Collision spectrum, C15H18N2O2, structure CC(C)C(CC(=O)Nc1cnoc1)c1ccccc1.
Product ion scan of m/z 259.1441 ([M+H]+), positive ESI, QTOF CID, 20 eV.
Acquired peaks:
M/Z|norm. int. (%)|assignment
85.040|5|C3H5N2O+
91.055|47|C7H7+
105.070|6|C8H9+
133.102|100|C10H13+
181.098|12|C9H13N2O2+
259.145|19|C15H19N2O2+
Collision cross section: 162.8
